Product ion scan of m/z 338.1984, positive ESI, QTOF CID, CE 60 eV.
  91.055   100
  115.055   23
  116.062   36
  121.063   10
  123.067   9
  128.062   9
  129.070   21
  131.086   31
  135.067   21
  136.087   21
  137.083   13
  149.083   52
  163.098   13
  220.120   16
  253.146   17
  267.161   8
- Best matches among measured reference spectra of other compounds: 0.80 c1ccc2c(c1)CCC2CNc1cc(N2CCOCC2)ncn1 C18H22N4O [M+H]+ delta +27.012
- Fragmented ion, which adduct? [M+H]+
- Neutral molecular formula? C19H23N5O
- Structural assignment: CC1c2ccccc2CCN1c1cc(N2CCN(C)C(=O)C2)ncn1
